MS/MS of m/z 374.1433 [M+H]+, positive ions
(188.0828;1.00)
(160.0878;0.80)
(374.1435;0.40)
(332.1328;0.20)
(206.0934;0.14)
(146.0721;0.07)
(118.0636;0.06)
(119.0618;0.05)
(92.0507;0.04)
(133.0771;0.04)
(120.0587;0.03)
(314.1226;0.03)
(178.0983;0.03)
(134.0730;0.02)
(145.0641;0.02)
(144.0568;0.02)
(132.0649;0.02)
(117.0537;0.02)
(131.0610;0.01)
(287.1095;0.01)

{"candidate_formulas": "C11H22F6N3O2P (+1.7 ppm), C18H17F2N5O2 (+2.7 ppm), C14H23ClF3N3O3 (-5.3 ppm), C15H21F2N5O2S (-6.4 ppm), C9H20F5N5O5 (-6.5 ppm); 88 CHNOPSFCl formulas within 10 ppm", "formula": "C18H17F2N5O2", "fragments": "332.1328 C16H16F2N5O+, 314.1226 C16H14F2N5+", "smiles": "CC(=O)Nc1cc(F)c(F)cc1NC(=O)c1cc(C)nc2c1c(C)nn2C", "instrument": "Bruker timsTOF Pro 2", "collision_energy": "stepped 20/40/60 eV", "ccs": "189.8"}
